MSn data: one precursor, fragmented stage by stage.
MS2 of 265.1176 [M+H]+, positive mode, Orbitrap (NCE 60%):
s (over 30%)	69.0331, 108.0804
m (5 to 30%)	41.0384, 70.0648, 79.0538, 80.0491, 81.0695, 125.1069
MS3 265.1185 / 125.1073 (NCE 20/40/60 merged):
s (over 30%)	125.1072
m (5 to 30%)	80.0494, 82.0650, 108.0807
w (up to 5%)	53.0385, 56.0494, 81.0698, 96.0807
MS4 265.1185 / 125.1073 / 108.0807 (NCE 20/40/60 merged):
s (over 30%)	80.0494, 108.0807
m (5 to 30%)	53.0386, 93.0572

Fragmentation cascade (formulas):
C13H17N2O4+, minus C6H4O4 gives C7H13N2+, minus H3N gives C7H10N+
Formula: C13H16N2O4
Smiles: O=C(O)c1ncoc1C1CCCN(C(=O)C2CC2)C1
